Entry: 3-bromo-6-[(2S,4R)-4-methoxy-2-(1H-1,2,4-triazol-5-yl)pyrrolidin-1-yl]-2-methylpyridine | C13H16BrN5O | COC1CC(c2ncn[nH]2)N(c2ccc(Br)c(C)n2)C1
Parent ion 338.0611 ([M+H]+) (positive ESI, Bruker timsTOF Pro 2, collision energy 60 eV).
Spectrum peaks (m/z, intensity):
{120.056|34.4, 131.061|30.5, 132.069|64.5, 142.949|30.3, 158.084|65.6, 169.960|28.6, 210.987|48.3, 237.002|100.0}
CCS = 165.0
